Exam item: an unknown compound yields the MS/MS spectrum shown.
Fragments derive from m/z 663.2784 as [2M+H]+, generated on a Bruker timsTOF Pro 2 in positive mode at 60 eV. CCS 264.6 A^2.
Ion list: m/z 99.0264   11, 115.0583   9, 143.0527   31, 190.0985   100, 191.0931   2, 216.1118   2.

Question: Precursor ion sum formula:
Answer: C34H43N6O4S2+
Question: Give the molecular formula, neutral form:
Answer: C17H21N3O2S
Question: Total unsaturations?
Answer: 9
Question: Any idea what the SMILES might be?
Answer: Cc1c[nH]c(=O)n1-c1cccc(NC(=O)CC2CCSCC2)c1
Question: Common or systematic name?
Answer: N-[3-(5-methyl-2-oxo-2,3-dihydro-1H-imidazol-1-yl)phenyl]-2-(thian-4-yl)acetamide
